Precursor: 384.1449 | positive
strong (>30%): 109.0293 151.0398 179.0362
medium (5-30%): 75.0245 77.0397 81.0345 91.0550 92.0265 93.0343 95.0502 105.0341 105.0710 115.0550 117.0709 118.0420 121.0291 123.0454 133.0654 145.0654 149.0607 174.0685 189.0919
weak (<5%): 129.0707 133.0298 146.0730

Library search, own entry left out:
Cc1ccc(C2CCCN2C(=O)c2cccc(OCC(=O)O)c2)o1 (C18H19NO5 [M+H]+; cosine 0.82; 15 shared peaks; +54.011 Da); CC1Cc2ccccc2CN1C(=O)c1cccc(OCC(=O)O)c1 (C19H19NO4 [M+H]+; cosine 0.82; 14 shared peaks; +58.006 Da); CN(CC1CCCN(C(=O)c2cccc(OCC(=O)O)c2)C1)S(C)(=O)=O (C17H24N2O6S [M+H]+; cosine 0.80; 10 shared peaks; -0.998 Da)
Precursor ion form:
[M+H]+
Formulas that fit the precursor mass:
C10H24ClF2N5O6 (-1.8 ppm), C21H21NO6 (+1.9 ppm), C17H23FN3O4P (-8.9 ppm); 100 CHNOPSFCl formulas within 10 ppm
Which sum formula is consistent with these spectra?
C21H21NO6
Ion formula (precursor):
C21H22NO6+
Fragment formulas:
179.0362 C9H7O4+; 151.0398 C8H7O3+; 109.0293 C6H5O2+
Annotated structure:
O=C(O)COc1cccc(C(=O)N2CCCC2c2cccc3c2OCCO3)c1
Identity:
2-{3-[2-(2,3-dihydro-1,4-benzodioxin-5-yl)pyrrolidine-1-carbonyl]phenoxy}acetic acid
Instrument:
Bruker timsTOF Pro 2
Which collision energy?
60 eV
Collision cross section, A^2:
182.5
